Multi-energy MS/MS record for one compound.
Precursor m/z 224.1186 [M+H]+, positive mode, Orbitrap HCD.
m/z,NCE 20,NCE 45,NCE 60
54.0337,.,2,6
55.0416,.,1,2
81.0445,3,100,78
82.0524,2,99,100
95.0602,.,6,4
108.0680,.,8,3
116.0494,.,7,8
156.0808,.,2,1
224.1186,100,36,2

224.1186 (C14H14N3+) dominates at low energy and 82.0524 (C4H6N2+) at high energy.
fragments	82.0524 C4H6N2+; 81.0445 C4H5N2+
formula	C14H13N3
smiles	N#Cc1ccc(C2CCCc3cncn32)cc1
name	Fadrozole
